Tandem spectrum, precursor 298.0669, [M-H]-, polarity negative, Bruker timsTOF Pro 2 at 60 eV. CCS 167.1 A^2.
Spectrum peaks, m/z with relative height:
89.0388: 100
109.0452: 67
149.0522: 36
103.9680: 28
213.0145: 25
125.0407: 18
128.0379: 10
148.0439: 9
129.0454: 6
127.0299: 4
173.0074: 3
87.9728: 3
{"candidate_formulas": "C12H14FN3O3S (+0.6 ppm), C15H10F5N (+2.8 ppm), C15H13N3O2S (+4.4 ppm), C13H15FNO4P (+6.4 ppm); 48 CHNOPSFCl formulas within 10 ppm", "formula": "C12H14FN3O3S", "smiles": "Cc1cccc(F)c1S(=O)(=O)Nc1nnc(C(C)C)o1"}
